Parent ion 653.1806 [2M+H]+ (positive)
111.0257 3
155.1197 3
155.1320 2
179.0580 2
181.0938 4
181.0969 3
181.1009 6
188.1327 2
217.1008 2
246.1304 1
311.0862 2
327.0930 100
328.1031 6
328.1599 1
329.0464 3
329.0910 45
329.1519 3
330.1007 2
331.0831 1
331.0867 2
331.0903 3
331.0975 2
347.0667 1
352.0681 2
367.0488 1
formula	C15H19ClN2O2S
smiles	CC(C(=O)N1CCCC2(CNC(=O)C2)C1)c1ccc(Cl)s1
instrument	Bruker timsTOF Pro 2
collision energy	40 eV
ccs	237.7
